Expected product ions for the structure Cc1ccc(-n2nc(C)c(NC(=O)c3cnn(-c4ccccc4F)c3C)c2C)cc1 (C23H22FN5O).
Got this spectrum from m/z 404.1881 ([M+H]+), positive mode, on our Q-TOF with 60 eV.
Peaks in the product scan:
large, above 30% of base peak:
203.0621 [C11H8FN2O+]
medium, 5-30%:
128.0499 134.0405 136.0561 148.0563 151.0668 155.0612 163.0401 175.0670 [C10H8FN2+]
small, below 5%:
132.0809 160.0457 174.0593 [C10H7FN2+]
